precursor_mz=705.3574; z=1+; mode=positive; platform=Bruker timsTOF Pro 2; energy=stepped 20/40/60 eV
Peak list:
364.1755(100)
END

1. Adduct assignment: [2M+Na]+
2. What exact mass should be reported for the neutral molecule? 341.1852
3. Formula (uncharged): C18H23N5O2
